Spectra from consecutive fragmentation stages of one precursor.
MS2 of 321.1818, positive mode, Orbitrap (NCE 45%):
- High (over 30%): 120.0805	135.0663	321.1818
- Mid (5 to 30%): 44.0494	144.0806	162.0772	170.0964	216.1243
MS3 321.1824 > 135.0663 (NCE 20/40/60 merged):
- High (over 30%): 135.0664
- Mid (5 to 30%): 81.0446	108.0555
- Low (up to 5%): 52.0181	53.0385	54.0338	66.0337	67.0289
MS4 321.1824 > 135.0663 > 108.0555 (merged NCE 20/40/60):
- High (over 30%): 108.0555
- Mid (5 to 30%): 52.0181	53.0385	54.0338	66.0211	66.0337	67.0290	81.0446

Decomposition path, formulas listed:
C18H21N6+ -(C12H14N2)-> C6H7N4+ -(CHN)-> C5H6N3+
Adduct: [M+H]+
Formula: C18H20N6
Smiles: Cn1ncc2c(N3CC4CN(c5ccccc5)CC4C3)ncnc21
